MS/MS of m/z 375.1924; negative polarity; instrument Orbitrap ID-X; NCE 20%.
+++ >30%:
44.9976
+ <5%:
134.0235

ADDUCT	[M+HCOO]-
NEUTRAL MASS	330.1943
FORMULA	C19H26N2O3
CLASS	Organoheterocyclic compounds > Benzoxazoles > Benzoxazolones
GROUPS	amide, benzene ring
SMILES	C1(C)CC(NC(=O)CCn2c(=O)oc3ccccc32)CC(C)(C)C1
NAME	3-(2-oxo-1,3-benzoxazol-3(2H)-yl)-N-(3,3,5-trimethylcyclohexyl)propanamide
